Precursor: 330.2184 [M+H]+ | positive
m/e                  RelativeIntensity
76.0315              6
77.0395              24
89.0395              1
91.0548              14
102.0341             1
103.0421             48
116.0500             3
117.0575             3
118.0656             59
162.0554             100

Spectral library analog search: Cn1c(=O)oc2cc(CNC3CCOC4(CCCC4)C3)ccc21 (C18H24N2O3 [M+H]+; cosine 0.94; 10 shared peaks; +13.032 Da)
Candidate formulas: C14H30F3N3S (-0.4 ppm), C19H27N3O2 (+2.4 ppm), C12H24FN9O (+7.1 ppm); 20 CHNOPSFCl formulas within 10 ppm
Identify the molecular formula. C19H27N3O2
Fragmentation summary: 162.0554 C9H8NO2+, 118.0656 C8H8N+, 117.0575 C8H7N+, 103.0421 C7H5N+, 91.0548 C7H7+, 77.0395 C6H5+, 76.0315 C6H4+
Rings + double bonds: 8
Structure, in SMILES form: CN1CCN(Cc2ccc3c(c2)oc(=O)n3C)C2(CCCCC2)C1
Instrument: Bruker timsTOF Pro 2
Which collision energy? 60 eV
CCS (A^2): 184.6
